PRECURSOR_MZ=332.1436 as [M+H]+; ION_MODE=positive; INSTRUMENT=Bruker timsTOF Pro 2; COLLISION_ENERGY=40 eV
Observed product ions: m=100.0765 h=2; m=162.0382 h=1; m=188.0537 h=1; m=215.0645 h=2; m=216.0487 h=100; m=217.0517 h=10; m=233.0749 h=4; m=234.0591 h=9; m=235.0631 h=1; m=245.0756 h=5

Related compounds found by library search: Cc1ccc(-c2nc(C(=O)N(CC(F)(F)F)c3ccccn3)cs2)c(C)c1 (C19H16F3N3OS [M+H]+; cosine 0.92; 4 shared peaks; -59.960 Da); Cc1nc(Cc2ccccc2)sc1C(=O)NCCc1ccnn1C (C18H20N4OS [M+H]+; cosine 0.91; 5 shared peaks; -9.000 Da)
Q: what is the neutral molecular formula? C17H21N3O2S
Label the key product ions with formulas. 245.0756 C13H13N2OS+, 233.0749 C12H13N2OS+, 216.0487 C12H10NOS+
double_bond_equivalents: 9
SMILES: C(Cc1ccccc1)c1nc(C(=O)NCCC(=O)N(C)C)cs1
